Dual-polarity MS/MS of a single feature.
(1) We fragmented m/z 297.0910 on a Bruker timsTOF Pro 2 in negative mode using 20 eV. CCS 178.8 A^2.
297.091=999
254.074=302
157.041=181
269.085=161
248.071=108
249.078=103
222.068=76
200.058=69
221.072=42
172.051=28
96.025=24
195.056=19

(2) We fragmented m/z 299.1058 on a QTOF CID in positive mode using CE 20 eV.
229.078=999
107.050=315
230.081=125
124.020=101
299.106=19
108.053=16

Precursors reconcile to 298.0983 from 297.0910 as [M-H]-, 298.0985 from 299.1058 as [M+H]+.
{"formula": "C14H11FN6O", "fragments": "from the [M-H]- precursor, 200.058 C9H6N5O-", "smiles": "O=C(Nc1ccc(Cc2nnn[nH]2)cc1)c1ccncc1F"}
